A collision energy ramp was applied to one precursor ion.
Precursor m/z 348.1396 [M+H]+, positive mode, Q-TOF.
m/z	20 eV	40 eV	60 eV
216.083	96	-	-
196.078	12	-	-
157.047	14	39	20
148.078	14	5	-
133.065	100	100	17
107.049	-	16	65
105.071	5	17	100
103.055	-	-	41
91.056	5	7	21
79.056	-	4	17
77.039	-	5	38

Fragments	216.083 C10H12F2NO2+, 157.047 C8H7F2O+, 133.065 C9H9O+, 107.049 C7H7O+, 77.039 C6H5+
Formula	C19H19F2NO3
Smiles	O=C(CCc1ccc(OC(F)F)cc1)NC1c2ccccc2CC1O
